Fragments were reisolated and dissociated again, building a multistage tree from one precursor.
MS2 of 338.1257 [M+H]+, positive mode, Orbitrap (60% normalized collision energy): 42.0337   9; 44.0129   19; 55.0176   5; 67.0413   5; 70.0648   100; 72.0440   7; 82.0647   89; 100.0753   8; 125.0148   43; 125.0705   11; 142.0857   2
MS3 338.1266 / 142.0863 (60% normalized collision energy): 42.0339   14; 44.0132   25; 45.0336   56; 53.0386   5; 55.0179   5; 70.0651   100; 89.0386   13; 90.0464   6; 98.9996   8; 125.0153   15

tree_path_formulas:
C16H21ClN3O3+, minus C9H9ClN2O gives C7H12NO2+
1. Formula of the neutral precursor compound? C16H20ClN3O3
2. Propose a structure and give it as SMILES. CC1OC2(CCN(C(=O)NCc3ccccc3Cl)CC2)NC1=O
